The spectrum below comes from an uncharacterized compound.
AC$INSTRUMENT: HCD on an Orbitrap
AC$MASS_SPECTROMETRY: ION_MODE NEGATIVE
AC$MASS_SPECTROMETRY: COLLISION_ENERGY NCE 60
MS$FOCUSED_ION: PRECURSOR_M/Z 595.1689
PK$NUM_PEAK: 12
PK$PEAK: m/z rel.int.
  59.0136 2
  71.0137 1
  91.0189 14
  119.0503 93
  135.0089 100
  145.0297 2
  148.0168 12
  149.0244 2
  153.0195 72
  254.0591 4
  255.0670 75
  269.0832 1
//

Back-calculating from [M+HCOO]-, 595.1689 - 44.9982 yields a neutral mass of 550.1707 Da.
There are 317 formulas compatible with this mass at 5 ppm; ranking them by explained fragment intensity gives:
C20H26N10O7S +0.1 ppm, 100%
C26H29F6O4P -0.1 ppm, 100%
C26H30O13 +3.7 ppm, 100%
Rather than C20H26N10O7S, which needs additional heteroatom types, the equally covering C26H30O13 is selected (+3.7 ppm, RDBE 12).
What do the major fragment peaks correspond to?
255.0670 C15H11O4-, loss of C12H20O11
153.0195 C7H5O4-, loss of C20H26O11
135.0089 C7H3O3-, loss of C20H28O12
119.0503 C8H7O-, loss of C19H24O14
91.0189 C6H3O-, loss of C21H28O14
Each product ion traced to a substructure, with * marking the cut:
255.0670 *Oc1ccc(C=CC(=O)c2ccc(O)cc2O)cc1
135.0089 *C(=O)c1ccc(O)cc1O
119.0503 *C=Cc1ccc(O*)cc1
Answer: Isoliquiritin apioside; C26H30O13; O=C(C=Cc1ccc(OC2OC(CO)C(O)C(O)C2OC2OCC(O)(CO)C2O)cc1)c1ccc(O)cc1O
Which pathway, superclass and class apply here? Shikimates and Phenylpropanoids; Flavonoids
Which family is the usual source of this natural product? Fabaceae
